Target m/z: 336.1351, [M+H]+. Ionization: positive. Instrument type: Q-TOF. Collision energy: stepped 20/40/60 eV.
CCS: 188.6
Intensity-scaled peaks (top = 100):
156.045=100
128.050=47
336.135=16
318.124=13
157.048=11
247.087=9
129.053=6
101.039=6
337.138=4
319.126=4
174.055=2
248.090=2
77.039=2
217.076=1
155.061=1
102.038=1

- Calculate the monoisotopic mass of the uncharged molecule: 335.1270
- Which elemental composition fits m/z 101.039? C8H5+
- Which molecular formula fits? C19H17N3O3
- Which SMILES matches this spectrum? NC(=O)CCOc1ccc(NC(=O)c2cccc3cccnc23)cc1
